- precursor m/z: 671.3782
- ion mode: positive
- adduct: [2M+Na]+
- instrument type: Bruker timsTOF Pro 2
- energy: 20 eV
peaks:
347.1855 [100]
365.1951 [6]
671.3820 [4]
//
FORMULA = C19H24N4O
PRECURSOR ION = C38H48N8NaO2+
